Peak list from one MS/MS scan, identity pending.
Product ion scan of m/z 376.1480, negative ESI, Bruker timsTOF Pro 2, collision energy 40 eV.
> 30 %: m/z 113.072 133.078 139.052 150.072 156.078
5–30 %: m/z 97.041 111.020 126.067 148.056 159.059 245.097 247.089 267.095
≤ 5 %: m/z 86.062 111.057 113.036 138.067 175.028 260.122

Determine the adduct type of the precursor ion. [M+HCOO]-
Neutral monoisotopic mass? 331.1508
What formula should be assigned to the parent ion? C16H21F3N3O4-
What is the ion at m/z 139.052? C6H7N2O2-
What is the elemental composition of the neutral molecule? C15H20F3N3O2
Anyone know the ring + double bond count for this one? 6
What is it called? 2-({[2-(2,4-difluorophenyl)propyl]carbamoyl}amino)-N-(2-fluoroethyl)propanamide
Q: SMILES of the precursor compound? CC(NC(=O)NCC(C)c1ccc(F)cc1F)C(=O)NCCF
